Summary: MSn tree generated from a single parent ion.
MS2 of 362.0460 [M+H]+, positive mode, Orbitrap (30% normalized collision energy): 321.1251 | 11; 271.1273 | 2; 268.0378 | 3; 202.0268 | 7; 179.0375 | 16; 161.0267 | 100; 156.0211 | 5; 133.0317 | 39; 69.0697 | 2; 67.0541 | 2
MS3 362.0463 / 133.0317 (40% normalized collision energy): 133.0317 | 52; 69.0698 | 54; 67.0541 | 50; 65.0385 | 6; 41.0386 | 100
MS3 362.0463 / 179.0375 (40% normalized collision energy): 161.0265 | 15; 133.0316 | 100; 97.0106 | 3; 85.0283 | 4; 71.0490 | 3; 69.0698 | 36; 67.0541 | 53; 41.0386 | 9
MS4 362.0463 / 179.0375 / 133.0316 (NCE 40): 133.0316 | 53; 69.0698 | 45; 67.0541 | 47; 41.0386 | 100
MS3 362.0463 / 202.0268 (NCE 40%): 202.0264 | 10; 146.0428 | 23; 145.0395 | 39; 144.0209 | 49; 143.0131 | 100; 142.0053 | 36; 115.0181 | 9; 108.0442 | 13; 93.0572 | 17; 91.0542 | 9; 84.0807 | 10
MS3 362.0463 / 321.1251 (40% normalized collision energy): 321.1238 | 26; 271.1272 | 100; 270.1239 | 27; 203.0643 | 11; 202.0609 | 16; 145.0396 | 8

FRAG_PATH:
C14H17ClNO6S+, minus C9H8ClNO4 gives C5H9O2S+
C14H17ClNO6S+, minus C6H8O3S gives C8H9ClNO3+
Which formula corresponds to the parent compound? C14H16ClNO6S. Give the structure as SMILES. O=C(O)COc1ccc(NC(=O)CC2CCS(=O)(=O)C2)cc1Cl.
